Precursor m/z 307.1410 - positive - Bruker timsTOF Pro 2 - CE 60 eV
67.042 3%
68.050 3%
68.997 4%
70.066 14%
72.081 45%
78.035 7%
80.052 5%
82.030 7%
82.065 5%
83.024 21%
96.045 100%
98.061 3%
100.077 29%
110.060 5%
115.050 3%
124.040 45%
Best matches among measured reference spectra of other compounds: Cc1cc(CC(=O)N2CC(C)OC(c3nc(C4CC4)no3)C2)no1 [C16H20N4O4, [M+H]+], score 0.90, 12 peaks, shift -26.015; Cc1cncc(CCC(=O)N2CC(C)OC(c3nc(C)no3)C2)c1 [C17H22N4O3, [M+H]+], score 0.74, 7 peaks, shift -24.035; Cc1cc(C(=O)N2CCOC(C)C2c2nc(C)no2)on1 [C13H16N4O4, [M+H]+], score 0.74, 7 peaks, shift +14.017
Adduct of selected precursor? [M+H]+
State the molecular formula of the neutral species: C14H18N4O4
For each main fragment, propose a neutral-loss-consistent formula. 124.040 C6H6NO2+, 96.045 C5H6NO+, 72.081 C4H10N+
functional_groups: amide, morpholine
Write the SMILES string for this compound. Cc1noc(C2CN(C(=O)Cc3cc(C)on3)CC(C)O2)n1
